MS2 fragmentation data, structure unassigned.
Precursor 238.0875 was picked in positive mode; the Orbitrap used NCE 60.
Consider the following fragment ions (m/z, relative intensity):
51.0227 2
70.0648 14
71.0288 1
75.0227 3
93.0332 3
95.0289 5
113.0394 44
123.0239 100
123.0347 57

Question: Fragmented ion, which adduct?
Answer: [M+H]+
Question: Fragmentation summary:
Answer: 123.0239 C7H4FO+; 95.0289 C6H4F+; 75.0227 C6H3+; 70.0648 C4H8N+
Question: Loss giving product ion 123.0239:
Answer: C5H9NO2
Question: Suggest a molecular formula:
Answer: C12H12FNO3
Question: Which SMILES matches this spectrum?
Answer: O=C(O)C1CCCN1C(=O)c1ccc(F)cc1
Question: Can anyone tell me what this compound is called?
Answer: 1-(4-fluorobenzoyl)pyrrolidine-2-carboxylic acid
